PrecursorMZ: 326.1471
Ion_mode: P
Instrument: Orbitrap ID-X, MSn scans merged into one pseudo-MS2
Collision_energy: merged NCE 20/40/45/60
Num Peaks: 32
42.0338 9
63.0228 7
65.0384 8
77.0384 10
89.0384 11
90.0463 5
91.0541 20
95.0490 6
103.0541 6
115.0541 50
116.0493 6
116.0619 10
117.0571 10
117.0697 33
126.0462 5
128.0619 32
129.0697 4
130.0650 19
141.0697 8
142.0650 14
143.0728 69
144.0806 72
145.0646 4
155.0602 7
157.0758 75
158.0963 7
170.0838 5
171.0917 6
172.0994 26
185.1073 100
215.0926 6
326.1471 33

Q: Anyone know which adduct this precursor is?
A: [M+H]+
Q: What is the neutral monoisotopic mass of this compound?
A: 325.1402
Q: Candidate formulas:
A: C16H18F3N3O (-1.1 ppm), C11H24FN5OS2 (-2.5 ppm), C13H19N5O5 (+3.7 ppm), C11H16FN9O2 (-3.9 ppm); 19 CHNOPSFCl formulas within 5 ppm
Q: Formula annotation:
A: C16H18F3N3O
Q: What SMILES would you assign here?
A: Cn1nccc1-c1ccc(CCNC(=O)CCC(F)(F)F)cc1
Q: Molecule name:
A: 4,4,4-trifluoro-N-{2-[4-(1-methyl-1H-pyrazol-5-yl)phenyl]ethyl}butanamide
